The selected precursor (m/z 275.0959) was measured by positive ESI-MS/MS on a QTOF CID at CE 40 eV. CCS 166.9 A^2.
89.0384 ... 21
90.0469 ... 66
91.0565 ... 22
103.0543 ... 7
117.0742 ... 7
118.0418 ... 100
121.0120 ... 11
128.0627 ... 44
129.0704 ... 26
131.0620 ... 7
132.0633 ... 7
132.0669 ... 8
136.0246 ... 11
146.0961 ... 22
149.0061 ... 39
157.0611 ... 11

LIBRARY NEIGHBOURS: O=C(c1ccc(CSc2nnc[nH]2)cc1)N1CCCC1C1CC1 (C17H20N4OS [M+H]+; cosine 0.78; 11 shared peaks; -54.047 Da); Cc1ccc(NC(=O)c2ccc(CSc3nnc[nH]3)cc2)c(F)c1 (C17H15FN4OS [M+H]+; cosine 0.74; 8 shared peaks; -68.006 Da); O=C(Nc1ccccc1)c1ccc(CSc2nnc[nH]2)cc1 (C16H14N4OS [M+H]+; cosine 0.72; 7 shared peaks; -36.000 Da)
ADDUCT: [M+H]+
NEUTRAL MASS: 274.0888
FORMULA: C13H14N4OS
FRAGMENTS: 149.0061 C8H5OS+; 146.0961 C10H12N+; 90.0469 C7H6+
SMILES: O=C(NC1CC1)c1ccc(CSc2nnc[nH]2)cc1
NAME: N-cyclopropyl-4-[(4H-1,2,4-triazol-3-ylsulfanyl)methyl]benzamide
